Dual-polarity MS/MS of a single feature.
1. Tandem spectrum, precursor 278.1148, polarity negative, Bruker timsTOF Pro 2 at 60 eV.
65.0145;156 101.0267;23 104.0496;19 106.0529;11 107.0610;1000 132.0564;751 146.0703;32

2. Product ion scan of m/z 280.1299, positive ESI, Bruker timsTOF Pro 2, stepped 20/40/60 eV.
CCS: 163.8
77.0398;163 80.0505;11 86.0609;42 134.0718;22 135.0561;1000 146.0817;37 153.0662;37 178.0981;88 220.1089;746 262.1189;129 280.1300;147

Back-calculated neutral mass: 279.1221 from 278.1148 as [M-H]-, 279.1226 from 280.1299 as [M+H]+.
formula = C13H17N3O4
fragments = from the [M+H]+ precursor, 262.1189 C13H16N3O3+; 220.1089 C11H14N3O2+; 178.0981 C9H12N3O+; 135.0561 C7H7N2O+; 86.0609 C4H8NO+
smiles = O=C(O)CC1COCCN1C(=O)c1cc(C2CC2)[nH]n1
